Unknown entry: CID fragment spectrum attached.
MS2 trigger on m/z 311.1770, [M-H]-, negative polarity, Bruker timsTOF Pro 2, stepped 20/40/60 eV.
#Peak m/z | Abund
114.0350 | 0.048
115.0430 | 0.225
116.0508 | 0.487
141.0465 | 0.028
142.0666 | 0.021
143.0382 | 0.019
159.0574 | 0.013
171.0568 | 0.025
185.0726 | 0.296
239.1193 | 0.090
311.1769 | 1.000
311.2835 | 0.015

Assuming [M-H]-, subtracting the adduct gives 311.1770 + 1.0073 = 312.1843 Da for the neutral.
Even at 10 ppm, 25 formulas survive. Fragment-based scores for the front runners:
C19H24N2O2 +1.6 ppm, 99%
C14H25ClN6 +4.3 ppm, 92%
C12H21FN8O +6.5 ppm, 71%
The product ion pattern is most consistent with C19H24N2O2 (mass error +1.6 ppm, RDBE 9).
Can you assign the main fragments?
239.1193 C15H15N2O-, loss of C4H8O
185.0726 C11H9N2O-, loss of C8H14O
116.0508 C8H6N-, loss of C11H17NO2
115.0430 C8H5N-, loss of C11H18NO2
114.0350 C8H4N-, loss of C11H19NO2
Fragment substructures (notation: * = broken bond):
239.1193 *C(NC(=O)c1ccc2cc[nH]c2c1)C1(*)CCCC1
185.0726 *CC(*)NC(=O)c1ccc2cc[nH]c2c1
116.0508 *c1ccc2cc[nH]c2c1
115.0430 *c1ccc2cc[nH]c2c1
Confirmed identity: N-{3-ethoxyspiro[3.4]octan-1-yl}-1H-indole-6-carboxamide, C19H24N2O2, CCOC1CC(NC(=O)c2ccc3cc[nH]c3c2)C12CCCC2
